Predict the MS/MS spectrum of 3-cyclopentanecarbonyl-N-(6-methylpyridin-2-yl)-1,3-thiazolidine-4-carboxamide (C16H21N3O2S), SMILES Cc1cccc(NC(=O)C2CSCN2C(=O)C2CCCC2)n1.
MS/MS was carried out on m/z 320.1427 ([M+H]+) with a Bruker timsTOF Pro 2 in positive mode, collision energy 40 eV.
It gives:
{"peak_list": [[69.070,999,"C5H9+"],[88.022,592,"C3H6NS+"],[109.076,541,"C6H9N2+"],[97.065,382,"C6H9O+"],[121.077,376,"C7H9N2+"],[135.056,133,"C7H7N2O+"],[92.049,100,"C6H6N+"],[190.098,98,"C10H12N3O+"]]}
